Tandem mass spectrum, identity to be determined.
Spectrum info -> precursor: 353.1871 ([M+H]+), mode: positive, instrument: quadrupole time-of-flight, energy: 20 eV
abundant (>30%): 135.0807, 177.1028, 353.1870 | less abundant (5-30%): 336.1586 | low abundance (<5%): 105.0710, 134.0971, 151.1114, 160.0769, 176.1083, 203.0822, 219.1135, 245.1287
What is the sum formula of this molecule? C21H24N2O3. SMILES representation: COc1ccc(C(C)CC(=O)N2CCCc3c(C(N)=O)cccc32)cc1.
